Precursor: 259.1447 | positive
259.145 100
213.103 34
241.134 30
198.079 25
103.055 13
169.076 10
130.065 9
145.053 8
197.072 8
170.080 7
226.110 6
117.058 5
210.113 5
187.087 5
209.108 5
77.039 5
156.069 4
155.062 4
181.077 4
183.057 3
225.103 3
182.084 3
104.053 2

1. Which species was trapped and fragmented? [M+H]+
2. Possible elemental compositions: C8H18N8S (-0.3 ppm), C10H21F3N2S (-1.3 ppm), C15H18N2O2 (+2.3 ppm), C13H23O3P (-4.1 ppm), C14H23ClO2 (-4.8 ppm); 13 CHNOPSFCl formulas within 10 ppm
3. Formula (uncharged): C15H18N2O2
4. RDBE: 8
5. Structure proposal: COc1cccc2c(N3CCCC(O)C3)nccc12
6. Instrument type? Bruker timsTOF Pro 2
7. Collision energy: 20/40/60 eV combined
8. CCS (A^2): 157.3
